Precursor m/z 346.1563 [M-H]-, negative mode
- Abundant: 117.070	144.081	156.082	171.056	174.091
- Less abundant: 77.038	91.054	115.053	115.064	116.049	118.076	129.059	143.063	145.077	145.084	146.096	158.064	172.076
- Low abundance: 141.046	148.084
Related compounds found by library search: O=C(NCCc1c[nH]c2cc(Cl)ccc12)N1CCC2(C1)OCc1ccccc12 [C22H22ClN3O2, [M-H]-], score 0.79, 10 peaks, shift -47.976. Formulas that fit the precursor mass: C21H21N3O2 (+0.6 ppm), C10H21N9O5 (-8.6 ppm), C13H22FN5O5 (+8.9 ppm), C16H19F2N7 (-9.9 ppm); 52 CHNOPSFCl formulas within 10 ppm. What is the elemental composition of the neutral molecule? C21H21N3O2. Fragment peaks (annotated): 156.082 C11H10N-, 144.081 C10H10N-, 117.070 C9H9-. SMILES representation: O=C(NCc1cccc2cc[nH]c12)N1CCC2(C1)OCc1ccccc12. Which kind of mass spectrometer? Bruker timsTOF Pro 2. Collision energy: 40 eV. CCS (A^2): 181.8.
